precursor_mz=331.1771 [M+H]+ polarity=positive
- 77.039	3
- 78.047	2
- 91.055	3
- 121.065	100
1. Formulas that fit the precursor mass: C17H22N4O3 (+1.9 ppm), C10H19FN10O2 (+6.6 ppm), C12H20F2N8O (-9.1 ppm); 38 CHNOPSFCl formulas within 10 ppm
2. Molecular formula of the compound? C17H22N4O3
3. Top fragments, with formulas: 121.065 C8H9O+
4. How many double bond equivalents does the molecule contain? 9
5. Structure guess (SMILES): COc1ccc(Cn2ccc(NC(=O)N3CCOC(C)C3)n2)cc1
6. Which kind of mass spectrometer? Bruker timsTOF Pro 2
7. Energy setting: 40 eV
8. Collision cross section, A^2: 184.5
